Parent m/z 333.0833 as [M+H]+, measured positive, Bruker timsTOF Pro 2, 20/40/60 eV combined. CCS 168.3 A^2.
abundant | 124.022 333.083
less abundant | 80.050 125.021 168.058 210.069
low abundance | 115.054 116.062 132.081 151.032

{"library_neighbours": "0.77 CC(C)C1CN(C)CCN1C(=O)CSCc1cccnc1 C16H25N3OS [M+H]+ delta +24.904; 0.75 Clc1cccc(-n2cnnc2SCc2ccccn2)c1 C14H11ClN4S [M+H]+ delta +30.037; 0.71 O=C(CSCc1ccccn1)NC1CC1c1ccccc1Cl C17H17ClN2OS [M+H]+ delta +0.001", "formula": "C17H17ClN2OS", "smiles": "O=C(CSCc1ccncc1)NC1CC1c1ccccc1Cl"}
